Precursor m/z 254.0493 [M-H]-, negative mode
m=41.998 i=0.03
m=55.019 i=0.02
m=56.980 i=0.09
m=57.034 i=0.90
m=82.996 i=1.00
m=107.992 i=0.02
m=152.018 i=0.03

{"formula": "C11H13NO4S", "fragments": "82.996 C4H3S-, 57.034 C3H5O-", "smiles": "O=C(O)CC1COCCN1C(=O)c1ccsc1", "instrument": "Orbitrap ID-X", "collision_energy": "60% (normalized)"}
